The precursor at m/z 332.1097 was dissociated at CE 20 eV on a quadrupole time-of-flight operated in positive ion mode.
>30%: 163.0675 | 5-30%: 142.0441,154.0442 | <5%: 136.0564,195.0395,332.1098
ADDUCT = [M+H]+
NEUTRAL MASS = 331.1015
CANDIDATE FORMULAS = C14H14FN7S (+2.7 ppm), C11H18FN7S2 (-7.5 ppm), C9H21N3O8S (-7.6 ppm); 64 CHNOPSFCl formulas within 10 ppm
FORMULA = C14H14FN7S
RDBE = 11
GROUPS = thioether, benzene ring, aryl fluoride
SMILES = Cc1ccc(F)c(-n2nnnc2CSc2nncn2C2CC2)c1
